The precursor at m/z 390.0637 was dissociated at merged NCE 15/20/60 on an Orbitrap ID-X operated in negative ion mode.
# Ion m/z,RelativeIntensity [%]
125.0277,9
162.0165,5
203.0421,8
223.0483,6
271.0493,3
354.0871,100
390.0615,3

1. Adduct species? [M+Cl]-
2. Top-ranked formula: C16H13F4N3O2
3. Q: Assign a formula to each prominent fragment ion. 354.0871 C16H12F4N3O2-, 223.0483 C11H6F3N2-
4. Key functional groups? amide, primary amine, benzene ring, pyridine, trifluoromethyl, aryl fluoride
5. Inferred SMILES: NC1(C(=O)Nc2ccc(Oc3ccc(C(F)(F)F)cn3)c(F)c2)CC1
